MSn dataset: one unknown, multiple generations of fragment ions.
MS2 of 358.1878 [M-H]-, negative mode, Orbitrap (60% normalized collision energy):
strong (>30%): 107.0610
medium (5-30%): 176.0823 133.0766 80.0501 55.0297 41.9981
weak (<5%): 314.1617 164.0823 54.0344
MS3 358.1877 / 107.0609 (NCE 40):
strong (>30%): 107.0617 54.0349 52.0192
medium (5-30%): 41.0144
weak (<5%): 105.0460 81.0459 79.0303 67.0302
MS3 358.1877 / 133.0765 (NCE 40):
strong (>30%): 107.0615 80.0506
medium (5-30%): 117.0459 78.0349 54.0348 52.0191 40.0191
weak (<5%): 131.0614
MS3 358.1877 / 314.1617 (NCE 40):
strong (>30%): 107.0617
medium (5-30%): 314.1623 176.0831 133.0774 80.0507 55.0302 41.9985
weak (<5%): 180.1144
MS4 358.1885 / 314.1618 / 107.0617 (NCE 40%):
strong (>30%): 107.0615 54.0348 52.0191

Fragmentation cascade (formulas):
C18H24N5O3-, minus C12H17N3O3 gives C6H7N2-
C18H24N5O3-, minus C10H15N3O3 gives C8H9N2-
C18H24N5O3-, minus C2H4O gives C16H20N5O2-, minus C10H13N3O2 gives C6H7N2-
Formula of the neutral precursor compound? C18H25N5O3
Structure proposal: Cc1noc(C2(C)CCN(C(=O)c3n[nH]c4c3CC(C)OC4C)CC2)n1
